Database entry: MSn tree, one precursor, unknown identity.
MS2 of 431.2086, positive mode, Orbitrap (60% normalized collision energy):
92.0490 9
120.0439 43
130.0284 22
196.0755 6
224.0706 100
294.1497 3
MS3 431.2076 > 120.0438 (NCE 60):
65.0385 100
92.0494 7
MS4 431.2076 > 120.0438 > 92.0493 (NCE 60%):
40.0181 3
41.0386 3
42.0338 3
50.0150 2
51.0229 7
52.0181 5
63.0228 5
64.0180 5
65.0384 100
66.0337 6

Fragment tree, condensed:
C25H27N4O3+ -(C18H21N3O2)-> C7H6NO+ -(CO)-> C6H6N+
1. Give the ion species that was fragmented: [M+H]+
2. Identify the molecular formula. C25H26N4O3
3. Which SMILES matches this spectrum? CCCCCOc1ccc(C2Nc3ccccc3C(=O)N2NC(=O)c2ccncc2)cc1
